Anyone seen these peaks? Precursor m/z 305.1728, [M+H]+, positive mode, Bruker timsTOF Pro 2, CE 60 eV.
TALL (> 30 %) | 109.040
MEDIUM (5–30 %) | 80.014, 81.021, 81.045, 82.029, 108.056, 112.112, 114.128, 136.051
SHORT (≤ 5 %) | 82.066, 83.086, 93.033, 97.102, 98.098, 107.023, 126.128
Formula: C14H20N6O2
Determine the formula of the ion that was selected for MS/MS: C14H21N6O2+
Annotated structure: CC1CC(C)CN(C(=O)Cn2nnc3c(cnn3C)c2=O)C1
